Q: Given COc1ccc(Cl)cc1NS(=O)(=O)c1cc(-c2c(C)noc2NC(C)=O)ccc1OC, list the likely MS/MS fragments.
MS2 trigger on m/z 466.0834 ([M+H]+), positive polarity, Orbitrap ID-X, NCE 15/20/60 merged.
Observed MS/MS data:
intense (over 30%) at m/z 407.0462, 142.0051, 157.0287, 186.0549, 158.0599, 130.0647, 132.0806, 268.0276, 424.0727.
moderate (5 to 30%) at m/z 203.0813, 117.0569, 159.0676, 466.0827, 160.0756, 146.0597, 184.0503.
